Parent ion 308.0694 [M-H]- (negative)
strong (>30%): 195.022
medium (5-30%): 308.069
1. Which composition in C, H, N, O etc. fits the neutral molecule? C15H16ClNO4
2. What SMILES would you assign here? O=C(O)C1COCCN1C(=O)C1CC1c1cccc(Cl)c1
3. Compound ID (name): 4-[2-(3-chlorophenyl)cyclopropanecarbonyl]morpholine-3-carboxylic acid
4. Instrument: Bruker timsTOF Pro 2
5. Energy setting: 20 eV
6. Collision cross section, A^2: 180.8
